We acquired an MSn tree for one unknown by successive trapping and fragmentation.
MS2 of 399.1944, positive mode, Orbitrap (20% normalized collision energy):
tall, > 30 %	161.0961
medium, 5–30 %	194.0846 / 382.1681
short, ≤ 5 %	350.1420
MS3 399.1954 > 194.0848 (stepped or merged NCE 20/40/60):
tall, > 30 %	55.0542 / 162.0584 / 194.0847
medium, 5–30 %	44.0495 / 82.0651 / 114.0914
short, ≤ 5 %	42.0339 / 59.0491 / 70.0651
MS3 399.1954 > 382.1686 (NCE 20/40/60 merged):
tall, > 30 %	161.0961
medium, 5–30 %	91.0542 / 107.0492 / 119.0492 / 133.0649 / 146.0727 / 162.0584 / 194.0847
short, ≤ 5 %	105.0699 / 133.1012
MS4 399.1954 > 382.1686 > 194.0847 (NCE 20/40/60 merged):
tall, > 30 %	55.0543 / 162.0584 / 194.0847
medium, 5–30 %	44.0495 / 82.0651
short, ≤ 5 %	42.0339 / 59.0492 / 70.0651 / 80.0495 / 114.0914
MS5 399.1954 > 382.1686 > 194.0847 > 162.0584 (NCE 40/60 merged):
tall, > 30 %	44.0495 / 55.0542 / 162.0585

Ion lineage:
C19H31N2O5S+ -(C12H15NO2)-> C7H16NO3S+
C19H31N2O5S+ -(H3N)-> C19H28NO5S+ -(C12H12O2)-> C7H16NO3S+ -(CH4O)-> C6H12NO2S+
1. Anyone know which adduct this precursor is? [M+NH4]+
2. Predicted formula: C19H27NO5S
3. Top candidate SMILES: COCCN(C(=O)C1CC(C)(C)Oc2ccccc21)C1CCS(=O)(=O)C1
4. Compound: N-(1,1-dioxo-1lambda6-thiolan-3-yl)-N-(2-methoxyethyl)-2,2-dimethyl-3,4-dihydro-2H-1-benzopyran-4-carboxamide
